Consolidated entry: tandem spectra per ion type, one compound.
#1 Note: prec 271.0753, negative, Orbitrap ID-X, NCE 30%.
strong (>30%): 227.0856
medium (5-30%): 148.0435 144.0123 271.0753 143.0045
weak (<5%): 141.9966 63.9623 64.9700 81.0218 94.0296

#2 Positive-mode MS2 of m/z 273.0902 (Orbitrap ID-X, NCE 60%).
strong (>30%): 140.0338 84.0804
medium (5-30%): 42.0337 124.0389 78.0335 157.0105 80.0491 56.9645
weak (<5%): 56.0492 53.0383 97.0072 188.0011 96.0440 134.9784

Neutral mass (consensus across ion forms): 272.0826 from 271.0753 as [M-H]-; 272.0829 from 273.0902 as [M+H]+
{"formula": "C11H16N2O4S", "fragments": "from the [M+H]+ precursor, 124.0389 C6H6NO2+; 84.0804 C5H10N+; 80.0491 C5H6N+; 78.0335 C5H4N+; 42.0337 C2H4N+", "smiles": "Cn1cc(S(=O)(=O)N2CCCCC2)cc1C(=O)O", "name": "1-methyl-4-(piperidine-1-sulfonyl)-1H-pyrrole-2-carboxylic acid"}
